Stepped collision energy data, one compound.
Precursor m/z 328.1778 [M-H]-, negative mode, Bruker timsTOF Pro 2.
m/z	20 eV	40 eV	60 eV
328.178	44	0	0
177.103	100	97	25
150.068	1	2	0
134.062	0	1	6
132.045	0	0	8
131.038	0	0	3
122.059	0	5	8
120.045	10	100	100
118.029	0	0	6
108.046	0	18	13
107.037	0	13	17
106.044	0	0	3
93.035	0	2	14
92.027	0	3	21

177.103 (C10H13N2O-) rules the low-energy spectrum, and 120.045 (C7H6NO-) rules the high-energy one.
fragments	177.103 C10H13N2O-, 120.045 C7H6NO-, 108.046 C6H6NO-, 93.035 C6H5O-
formula	C17H23N5O2
smiles	Cc1nn(C)c(C)c1NC(=O)N1CCN(c2cccc(O)c2)CC1
name	4-(3-hydroxyphenyl)-N-(1,3,5-trimethyl-1H-pyrazol-4-yl)piperazine-1-carboxamide
